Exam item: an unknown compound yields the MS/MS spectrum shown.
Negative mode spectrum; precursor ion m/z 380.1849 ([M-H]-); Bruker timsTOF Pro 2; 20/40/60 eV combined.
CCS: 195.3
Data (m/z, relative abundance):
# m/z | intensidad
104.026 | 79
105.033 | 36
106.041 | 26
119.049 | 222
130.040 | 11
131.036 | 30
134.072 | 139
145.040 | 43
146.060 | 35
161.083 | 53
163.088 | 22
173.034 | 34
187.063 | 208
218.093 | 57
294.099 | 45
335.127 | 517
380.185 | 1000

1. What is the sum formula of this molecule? C19H23N7O2
2. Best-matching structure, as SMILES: CN(C)C(=O)Nc1cccc(CNC(=O)c2cn(C)nc2-c2cnn(C)c2)c1
3. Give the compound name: N-({3-[(dimethylcarbamoyl)amino]phenyl}methyl)-1,1'-dimethyl-1H,1'H-[3,4'-bipyrazole]-4-carboxamide
